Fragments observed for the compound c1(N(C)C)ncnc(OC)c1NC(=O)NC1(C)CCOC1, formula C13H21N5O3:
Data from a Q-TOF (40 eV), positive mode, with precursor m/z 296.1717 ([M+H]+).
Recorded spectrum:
Less abundant	125.0590,180.0649,139.0620,195.0881,151.0383,151.0617
Abundant	154.0853,169.1090
